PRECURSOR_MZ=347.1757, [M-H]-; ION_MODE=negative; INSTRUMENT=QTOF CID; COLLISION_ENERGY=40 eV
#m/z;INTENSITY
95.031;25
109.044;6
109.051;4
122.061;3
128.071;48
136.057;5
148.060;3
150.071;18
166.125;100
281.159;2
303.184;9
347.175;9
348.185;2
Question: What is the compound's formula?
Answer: C19H25FN2O3
Question: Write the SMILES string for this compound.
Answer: O=C(O)C1CCN(C(=O)C2CCCN(Cc3cccc(F)c3)C2)CC1
